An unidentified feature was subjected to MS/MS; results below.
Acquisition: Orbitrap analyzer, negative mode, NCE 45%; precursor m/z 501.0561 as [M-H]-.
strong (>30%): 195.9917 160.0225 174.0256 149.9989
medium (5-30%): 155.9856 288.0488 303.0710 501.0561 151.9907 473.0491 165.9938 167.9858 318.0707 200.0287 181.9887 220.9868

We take [M-H]-, so the intact neutral weighs 501.0561 + 1.0073 = 502.0634 Da.
How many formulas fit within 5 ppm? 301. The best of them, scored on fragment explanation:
C18H16F6N2O6S +0.1 ppm, 100%
C23H20Cl2N4O3S +0.1 ppm, 100%
C15H16Cl2N10O6 +0.5 ppm, 100%
C24H15ClN6O3S +3.8 ppm, 100%
Both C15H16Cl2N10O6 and C24H15ClN6O3S rationalize the MS/MS pattern to the same extent, and the correct formula is C24H15ClN6O3S (+3.8 ppm, RDBE 20).
Fragment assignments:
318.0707 C18H12N3OS-, loss of C6H2ClN3O2
160.0225 C9H6NS-, loss of C15H8ClN5O3
155.9856 C6H3ClNO2-, loss of C18H11N5OS
We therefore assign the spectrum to O=c1c(N=Nc2ccc(Cl)c([N+](=O)[O-])c2)c(-c2ccccc2)[nH]n1-c1nc(-c2ccccc2)cs1, a compound of formula C24H15ClN6O3S.
